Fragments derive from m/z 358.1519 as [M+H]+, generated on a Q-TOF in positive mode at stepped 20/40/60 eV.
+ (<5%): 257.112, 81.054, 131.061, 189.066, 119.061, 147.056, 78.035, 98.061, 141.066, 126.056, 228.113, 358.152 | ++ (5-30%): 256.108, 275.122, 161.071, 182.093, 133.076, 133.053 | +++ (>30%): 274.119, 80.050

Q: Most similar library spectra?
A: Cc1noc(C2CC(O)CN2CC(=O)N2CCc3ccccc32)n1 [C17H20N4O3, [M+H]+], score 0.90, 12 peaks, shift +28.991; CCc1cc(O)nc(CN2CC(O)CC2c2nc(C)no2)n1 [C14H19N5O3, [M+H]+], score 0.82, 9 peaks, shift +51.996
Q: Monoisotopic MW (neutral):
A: 357.1437
Q: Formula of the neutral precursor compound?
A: C17H19N5O4
Q: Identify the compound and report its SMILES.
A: Cc1noc(C2CC(O)CN2CC(=O)N2CC(=O)Nc3ccccc32)n1
